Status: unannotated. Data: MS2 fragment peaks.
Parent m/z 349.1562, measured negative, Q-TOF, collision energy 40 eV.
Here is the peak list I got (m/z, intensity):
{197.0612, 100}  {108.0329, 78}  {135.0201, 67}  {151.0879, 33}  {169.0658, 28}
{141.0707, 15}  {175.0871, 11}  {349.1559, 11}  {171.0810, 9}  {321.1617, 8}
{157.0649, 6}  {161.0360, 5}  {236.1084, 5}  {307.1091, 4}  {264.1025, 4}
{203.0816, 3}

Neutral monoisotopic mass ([M-H]-): 349.1562 + 1.0073 = 350.1635 Da
56 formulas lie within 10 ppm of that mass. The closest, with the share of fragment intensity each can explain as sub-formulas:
C21H22N2O3 +1.2 ppm, 100%
C11H20F2N8O3 +2.4 ppm, 99%
C15H23N6O2P +4.2 ppm, 100%
C14H19FN8O2 +5.6 ppm, 100%
Parsimony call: C21H22N2O3 (+1.2 ppm, RDBE 12) beats C15H23N6O2P, which covers the fragments equally but needs more heteroatom kinds.
Annotated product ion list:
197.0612 C13H9O2-, loss of C8H12N2O
175.0871 C10H11N2O-, loss of C11H10O2
169.0658 C12H9O-, loss of C9H12N2O2
151.0879 C8H11N2O-, loss of C13H10O2
141.0707 C11H9-, loss of C10H12N2O3
135.0201 C6H3N2O2-, loss of C15H18O
108.0329 C5H4N2O-, loss of C16H17O2
Annotated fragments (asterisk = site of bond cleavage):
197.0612 *C(=O)Cc1coc2cc3c(cc12)CCC3
169.0658 *Cc1coc2cc3c(cc12)CCC3
151.0879 *Nc1ccc(=O)n(CCC)c1
135.0201 *C(=O)Nc1ccc(=O)n(*)c1
These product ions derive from CCCn1cc(NC(=O)Cc2coc3cc4c(cc23)CCC4)ccc1=O, molecular formula C21H22N2O3.
